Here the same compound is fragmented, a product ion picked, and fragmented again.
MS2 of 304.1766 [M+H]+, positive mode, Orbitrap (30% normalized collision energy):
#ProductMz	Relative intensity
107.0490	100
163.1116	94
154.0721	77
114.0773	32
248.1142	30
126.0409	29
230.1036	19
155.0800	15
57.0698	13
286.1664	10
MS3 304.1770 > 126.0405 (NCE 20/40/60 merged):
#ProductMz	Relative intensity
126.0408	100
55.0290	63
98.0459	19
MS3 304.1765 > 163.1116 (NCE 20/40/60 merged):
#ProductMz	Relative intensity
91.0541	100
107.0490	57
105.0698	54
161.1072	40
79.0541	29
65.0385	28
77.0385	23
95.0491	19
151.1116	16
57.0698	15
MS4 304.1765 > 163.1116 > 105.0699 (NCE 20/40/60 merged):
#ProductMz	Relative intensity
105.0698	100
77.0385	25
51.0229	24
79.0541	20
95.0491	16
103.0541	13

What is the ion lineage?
C15H22N5O2+ -(C12H18O)-> C3H4N5O+
C15H22N5O2+ -(C4H7N5O)-> C11H15O+ -(C3H6O)-> C8H9+
Question: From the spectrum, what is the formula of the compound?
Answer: C15H21N5O2
Question: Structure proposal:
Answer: CCC(C)c1ccc(OCC(=O)Nc2nnn(CC)n2)cc1
